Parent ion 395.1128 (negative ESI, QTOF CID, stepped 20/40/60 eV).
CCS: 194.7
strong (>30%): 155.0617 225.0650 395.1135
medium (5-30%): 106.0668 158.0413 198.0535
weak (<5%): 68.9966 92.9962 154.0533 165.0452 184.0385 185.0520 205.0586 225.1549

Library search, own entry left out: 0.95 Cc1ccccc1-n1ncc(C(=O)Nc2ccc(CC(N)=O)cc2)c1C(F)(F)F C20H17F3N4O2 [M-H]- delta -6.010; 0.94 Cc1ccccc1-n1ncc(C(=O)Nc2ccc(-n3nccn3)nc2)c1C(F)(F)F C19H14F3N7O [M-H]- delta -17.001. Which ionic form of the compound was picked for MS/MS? [M-H]-. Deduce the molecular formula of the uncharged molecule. C21H15F3N4O. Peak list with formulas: 225.0650 C11H8F3N2-, 155.0617 C10H7N2-. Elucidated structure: Cc1ccccc1-n1ncc(C(=O)Nc2ccc3ncccc3c2)c1C(F)(F)F.
